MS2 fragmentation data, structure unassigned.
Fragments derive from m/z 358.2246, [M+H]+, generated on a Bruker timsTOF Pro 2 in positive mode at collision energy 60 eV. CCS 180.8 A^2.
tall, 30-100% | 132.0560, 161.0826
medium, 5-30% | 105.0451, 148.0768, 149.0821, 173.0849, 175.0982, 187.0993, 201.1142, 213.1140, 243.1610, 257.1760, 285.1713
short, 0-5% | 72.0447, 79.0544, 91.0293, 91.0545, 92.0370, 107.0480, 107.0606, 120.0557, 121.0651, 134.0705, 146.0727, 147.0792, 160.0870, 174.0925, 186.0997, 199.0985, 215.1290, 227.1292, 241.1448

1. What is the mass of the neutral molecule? 357.2165
2. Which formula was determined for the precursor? C19H28N5O2+
3. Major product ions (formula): 285.1713 C16H21N4O+, 257.1760 C15H21N4+, 243.1610 C14H19N4+, 187.0993 C10H11N4+, 175.0982 C9H11N4+, 161.0826 C8H9N4+, 148.0768 C9H10NO+, 132.0560 C7H6N3+
4. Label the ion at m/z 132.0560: C7H6N3+
5. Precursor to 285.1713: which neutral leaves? C3H7NO
6. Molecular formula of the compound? C19H27N5O2
7. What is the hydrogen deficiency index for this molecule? 9
8. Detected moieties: amide, aniline nitrogen, piperidine, pyrimidine
9. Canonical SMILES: Cc1nc(N2CCC(C3CCC(C(=O)N(C)C)O3)CC2)c2cc[nH]c2n1
